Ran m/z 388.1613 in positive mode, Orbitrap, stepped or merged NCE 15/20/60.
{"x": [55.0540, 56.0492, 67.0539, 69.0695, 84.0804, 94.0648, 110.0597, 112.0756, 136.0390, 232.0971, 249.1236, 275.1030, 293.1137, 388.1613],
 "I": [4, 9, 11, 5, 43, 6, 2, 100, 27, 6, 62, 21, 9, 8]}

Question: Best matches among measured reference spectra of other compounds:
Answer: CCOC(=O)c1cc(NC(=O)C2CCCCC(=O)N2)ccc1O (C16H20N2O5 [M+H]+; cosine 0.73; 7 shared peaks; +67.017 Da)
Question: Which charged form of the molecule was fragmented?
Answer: [M+H]+
Question: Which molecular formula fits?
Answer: C18H21N5O5
Question: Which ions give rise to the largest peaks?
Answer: 249.1236 C13H17N2O3+, 112.0756 C6H10NO+, 84.0804 C5H10N+
Question: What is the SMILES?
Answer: Cc1noc(CNC(=O)N2CCC(C(=O)Nc3ccc4c(c3)OCO4)CC2)n1
